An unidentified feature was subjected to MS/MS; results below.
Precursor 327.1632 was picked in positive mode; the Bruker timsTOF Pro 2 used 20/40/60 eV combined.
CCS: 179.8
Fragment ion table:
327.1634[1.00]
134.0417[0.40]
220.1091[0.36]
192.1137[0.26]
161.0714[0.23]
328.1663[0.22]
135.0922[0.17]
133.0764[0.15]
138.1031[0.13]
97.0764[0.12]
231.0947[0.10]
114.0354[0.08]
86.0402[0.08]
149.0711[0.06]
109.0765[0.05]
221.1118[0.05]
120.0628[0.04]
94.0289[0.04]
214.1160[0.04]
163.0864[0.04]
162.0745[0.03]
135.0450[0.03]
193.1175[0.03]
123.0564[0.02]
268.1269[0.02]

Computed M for [M+H]+: 327.1632 - 1.0073 = 326.1559
Exam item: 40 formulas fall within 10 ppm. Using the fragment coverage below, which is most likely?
C10H18N10O3 -1.3 ppm, 89%
C15H20F2N4O2 +1.5 ppm, 90%
C8H17F3N10O +6.2 ppm, 79%
C14H22N4O5 -9.5 ppm, 81%
C11H16F2N10 +9.7 ppm, 85%
m/z 86.0402 -> C4H5FN+ (from C15H20F2N4O2); no match within C10H18N10O3.
Selected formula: C15H20F2N4O2 (error +1.5 ppm, RDBE 7).
Observed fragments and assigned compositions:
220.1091 C11H14N3O2+, loss of C4H7F2N
192.1137 C10H14N3O+, loss of C5H7F2NO
161.0714 C9H9N2O+, loss of C6H12F2N2O
138.1031 C7H12N3+, loss of C8H9F2NO2
135.0922 C8H11N2+, loss of C7H10F2N2O2
134.0417 C5H6F2NO+, loss of C10H15N3O
133.0764 C8H9N2+, loss of C7H12F2N2O2
Bond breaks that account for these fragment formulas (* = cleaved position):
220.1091 *C(=O)C1CC(=O)N(C)C1c1cnn(C)c1C
192.1137 *C1CC(=O)N(C)C1c1cnn(C)c1C
138.1031 *C(c1cnn(C)c1C)N(*)C
134.0417 *C(=O)N1CCC(F)(F)C1
Solution: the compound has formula C15H20F2N4O2 and SMILES Cc1c(C2C(C(=O)N3CCC(F)(F)C3)CC(=O)N2C)cnn1C.
